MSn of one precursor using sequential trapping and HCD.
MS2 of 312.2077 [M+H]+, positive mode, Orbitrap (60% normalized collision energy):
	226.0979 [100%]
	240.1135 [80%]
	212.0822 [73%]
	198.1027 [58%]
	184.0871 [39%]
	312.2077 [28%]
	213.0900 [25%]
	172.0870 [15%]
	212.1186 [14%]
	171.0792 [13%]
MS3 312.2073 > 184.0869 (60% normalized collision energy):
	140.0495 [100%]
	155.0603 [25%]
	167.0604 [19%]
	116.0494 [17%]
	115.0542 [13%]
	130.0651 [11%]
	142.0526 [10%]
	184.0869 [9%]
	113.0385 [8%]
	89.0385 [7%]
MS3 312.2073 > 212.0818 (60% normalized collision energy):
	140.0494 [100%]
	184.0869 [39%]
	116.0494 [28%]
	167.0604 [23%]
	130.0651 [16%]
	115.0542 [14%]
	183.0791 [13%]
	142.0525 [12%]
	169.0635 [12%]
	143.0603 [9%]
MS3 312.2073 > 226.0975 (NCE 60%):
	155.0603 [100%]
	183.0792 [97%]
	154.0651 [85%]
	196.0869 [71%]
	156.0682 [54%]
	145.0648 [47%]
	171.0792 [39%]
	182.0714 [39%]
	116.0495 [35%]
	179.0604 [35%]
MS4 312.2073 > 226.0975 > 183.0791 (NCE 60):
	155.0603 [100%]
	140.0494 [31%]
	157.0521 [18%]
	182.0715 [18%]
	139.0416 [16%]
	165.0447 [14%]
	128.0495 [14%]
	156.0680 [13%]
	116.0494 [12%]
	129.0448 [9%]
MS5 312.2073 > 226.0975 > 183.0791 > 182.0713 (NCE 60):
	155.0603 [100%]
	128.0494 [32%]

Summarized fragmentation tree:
C19H26N3O+ -(C8H16O)-> C11H10N3+
C19H26N3O+ -(C7H16)-> C12H10N3O+
C19H26N3O+ -(C6H14)-> C13H12N3O+ -(C2H3O)-> C11H9N3+ -(H)-> C11H8N3+
1. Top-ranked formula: C19H25N3O
2. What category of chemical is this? Pyridines and derivatives / 3-pyridinecarbonitriles
3. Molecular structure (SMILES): CCCCCc1nc(N)c(C#N)c(-c2ccco2)c1CCCC
4. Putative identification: 2-amino-5-butyl-4-(furan-2-yl)-6-pentylpyridine-3-carbonitrile
